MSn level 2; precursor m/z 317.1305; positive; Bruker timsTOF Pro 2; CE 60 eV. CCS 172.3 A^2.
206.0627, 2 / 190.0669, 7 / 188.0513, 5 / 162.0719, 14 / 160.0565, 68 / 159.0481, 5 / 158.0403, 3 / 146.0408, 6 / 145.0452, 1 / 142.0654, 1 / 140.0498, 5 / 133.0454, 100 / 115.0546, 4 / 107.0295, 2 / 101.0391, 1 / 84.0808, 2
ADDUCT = [M+H]+
NEUTRAL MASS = 316.1223
FORMULA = C17H17FN2O3
PRECURSOR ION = C17H18FN2O3+
FRAGMENTS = 190.0669 C11H9FNO+, 188.0513 C11H7FNO+, 162.0719 C10H9FN+, 160.0565 C10H7FN+, 159.0481 C10H6FN+, 146.0408 C9H5FN+, 140.0498 C10H6N+
SMILES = Cc1nc2cc(F)ccc2cc1C(=O)N1CCCCC1C(=O)O
